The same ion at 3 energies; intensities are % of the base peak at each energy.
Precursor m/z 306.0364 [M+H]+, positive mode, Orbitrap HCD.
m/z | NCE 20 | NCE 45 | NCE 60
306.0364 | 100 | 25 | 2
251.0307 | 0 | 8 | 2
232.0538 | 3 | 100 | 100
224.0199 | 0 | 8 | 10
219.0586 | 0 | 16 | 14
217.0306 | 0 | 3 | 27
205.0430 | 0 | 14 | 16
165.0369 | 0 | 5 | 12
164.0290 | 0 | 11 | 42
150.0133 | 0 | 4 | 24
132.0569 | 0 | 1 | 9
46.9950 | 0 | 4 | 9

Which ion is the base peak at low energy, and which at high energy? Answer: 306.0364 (C13H12N3O2S2+) and 232.0538 (C11H10N3OS+), respectively.
Empirical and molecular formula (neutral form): C13H11N3O2S2
Canonical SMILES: COc1ccc(-c2csc(N3C(=O)CNC3=S)n2)cc1
